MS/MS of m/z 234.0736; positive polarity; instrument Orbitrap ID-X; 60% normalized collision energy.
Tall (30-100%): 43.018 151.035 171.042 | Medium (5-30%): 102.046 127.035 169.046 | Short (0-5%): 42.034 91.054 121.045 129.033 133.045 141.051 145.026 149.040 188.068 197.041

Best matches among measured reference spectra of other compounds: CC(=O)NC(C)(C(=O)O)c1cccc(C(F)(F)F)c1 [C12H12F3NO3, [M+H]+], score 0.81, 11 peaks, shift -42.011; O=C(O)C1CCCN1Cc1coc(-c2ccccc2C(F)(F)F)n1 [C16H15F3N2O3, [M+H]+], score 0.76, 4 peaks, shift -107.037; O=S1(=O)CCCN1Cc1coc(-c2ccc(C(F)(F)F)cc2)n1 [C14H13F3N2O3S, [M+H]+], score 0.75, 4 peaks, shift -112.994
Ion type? [M+H]+
Give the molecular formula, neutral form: C10H10F3NO2
Note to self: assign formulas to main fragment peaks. 171.042 C9H6F3+; 151.035 C9H5F2+; 43.018 C2H3O+
Structure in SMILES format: CC(N)(C(=O)O)c1cccc(C(F)(F)F)c1
Proposed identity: 2-amino-2-[3-(trifluoromethyl)phenyl]propanoic acid
